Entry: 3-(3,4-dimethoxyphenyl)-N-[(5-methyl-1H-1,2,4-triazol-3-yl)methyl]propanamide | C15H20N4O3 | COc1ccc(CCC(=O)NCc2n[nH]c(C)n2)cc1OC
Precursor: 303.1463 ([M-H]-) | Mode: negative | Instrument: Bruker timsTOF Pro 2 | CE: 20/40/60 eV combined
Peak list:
large, >30%: 208.097 [C11H14NO3-],288.126,303.146 [C15H19N4O3-]. medium, 5-30%: 111.068 [C4H7N4-],121.029 [C7H5O2-],134.038,149.062 [C9H9O2-]. small, <5%: 131.050 [C9H7O-].
